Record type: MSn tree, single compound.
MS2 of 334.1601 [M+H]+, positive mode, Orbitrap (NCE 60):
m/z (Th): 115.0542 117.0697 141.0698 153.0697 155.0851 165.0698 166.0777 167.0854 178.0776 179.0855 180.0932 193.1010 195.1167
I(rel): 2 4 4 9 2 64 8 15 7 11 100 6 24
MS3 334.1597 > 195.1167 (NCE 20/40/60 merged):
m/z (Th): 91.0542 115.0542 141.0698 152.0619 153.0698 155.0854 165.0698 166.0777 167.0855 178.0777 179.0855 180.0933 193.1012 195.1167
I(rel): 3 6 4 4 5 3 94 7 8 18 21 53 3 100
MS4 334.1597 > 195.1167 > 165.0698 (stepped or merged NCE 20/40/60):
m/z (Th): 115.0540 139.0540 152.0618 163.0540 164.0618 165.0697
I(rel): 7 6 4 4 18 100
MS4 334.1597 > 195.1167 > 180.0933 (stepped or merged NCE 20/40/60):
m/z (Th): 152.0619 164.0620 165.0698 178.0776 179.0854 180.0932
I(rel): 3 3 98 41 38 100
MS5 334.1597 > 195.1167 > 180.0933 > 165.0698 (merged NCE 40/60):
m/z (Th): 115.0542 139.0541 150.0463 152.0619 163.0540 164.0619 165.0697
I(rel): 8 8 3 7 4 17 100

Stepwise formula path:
C22H21FNO+ -(C7H6FNO)-> C15H15+ -(C2H6)-> C13H9+
C22H21FNO+ -(C7H6FNO)-> C15H15+ -(CH3)-> C14H12+ -(CH3)-> C13H9+
Q: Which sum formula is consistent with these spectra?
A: C22H20FNO
Q: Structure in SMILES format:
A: Cc1ccc(C)c(C(NC(=O)c2ccc(F)cc2)c2ccccc2)c1
